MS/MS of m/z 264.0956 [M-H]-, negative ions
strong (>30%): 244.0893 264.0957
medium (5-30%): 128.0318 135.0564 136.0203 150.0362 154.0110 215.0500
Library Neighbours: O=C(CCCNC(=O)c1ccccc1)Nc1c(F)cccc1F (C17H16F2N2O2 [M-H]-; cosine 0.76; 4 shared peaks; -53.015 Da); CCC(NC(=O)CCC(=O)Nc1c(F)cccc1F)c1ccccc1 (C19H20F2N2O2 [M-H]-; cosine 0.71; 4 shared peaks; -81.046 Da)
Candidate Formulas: C5H15ClF3N7 (-0.3 ppm), C13H13F2N3O (+0.8 ppm), C8H11N9O2 (-2.6 ppm), C9H20N3O2PS (+5.6 ppm), C12H18ClF2NO (-6.1 ppm); 16 CHNOPSFCl formulas within 10 ppm
Formula: C13H13F2N3O
Smiles: c1c(F)ccc(F)c1NC(=O)Cn1ccnc1CC
Name: N-(2,5-difluorophenyl)-2-(2-ethyl-1H-imidazol-1-yl)acetamide
Instrument: Bruker timsTOF Pro 2
Collision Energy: 20 eV
Ccs: 158.7
